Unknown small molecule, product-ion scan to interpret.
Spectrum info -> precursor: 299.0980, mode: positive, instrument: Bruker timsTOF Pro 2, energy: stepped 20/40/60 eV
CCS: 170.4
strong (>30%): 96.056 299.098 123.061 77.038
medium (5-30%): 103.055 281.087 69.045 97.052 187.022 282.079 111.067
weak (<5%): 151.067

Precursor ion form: [M+H]+. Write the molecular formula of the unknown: C12H15FN4O2S. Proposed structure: Cc1cc(S(=O)(=O)NCc2ncn(C)n2)cc(C)c1F.
